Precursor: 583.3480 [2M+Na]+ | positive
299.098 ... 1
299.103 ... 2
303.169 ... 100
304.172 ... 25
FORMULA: C15H24N2O3
INSTRUMENT: Bruker timsTOF Pro 2
COLLISION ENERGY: 40 eV
CCS: 245.1
